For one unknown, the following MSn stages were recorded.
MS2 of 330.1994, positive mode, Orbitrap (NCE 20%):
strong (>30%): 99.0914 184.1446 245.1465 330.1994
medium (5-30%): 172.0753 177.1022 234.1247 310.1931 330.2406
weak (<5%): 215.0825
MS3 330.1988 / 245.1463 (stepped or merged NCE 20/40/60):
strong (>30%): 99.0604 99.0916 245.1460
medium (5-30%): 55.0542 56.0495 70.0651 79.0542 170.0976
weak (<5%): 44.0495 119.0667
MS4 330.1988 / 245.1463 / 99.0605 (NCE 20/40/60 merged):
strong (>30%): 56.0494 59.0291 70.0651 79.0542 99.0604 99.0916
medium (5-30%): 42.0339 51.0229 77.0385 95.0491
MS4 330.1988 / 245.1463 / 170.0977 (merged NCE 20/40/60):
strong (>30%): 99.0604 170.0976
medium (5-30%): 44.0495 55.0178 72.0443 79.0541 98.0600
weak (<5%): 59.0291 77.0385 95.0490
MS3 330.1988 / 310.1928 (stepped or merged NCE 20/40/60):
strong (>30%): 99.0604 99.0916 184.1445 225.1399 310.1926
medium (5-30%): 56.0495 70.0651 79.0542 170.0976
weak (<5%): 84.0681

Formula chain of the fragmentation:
C16H26F2N3O2+, minus C4H7NO gives C12H19F2N2O+, minus C6H11FN2O gives C6H8F+
C16H26F2N3O2+, minus C4H7NO gives C12H19F2N2O+, minus C3H6FN gives C9H13FNO+
C16H26F2N3O2+, minus FH gives C16H25FN3O2+
ADDUCT	[M+H]+
FORMULA	C16H25F2N3O2
SMILES	O=C(CN1CCN(C(=O)C2CCCC(F)(F)C2)CC1)NC1CC1
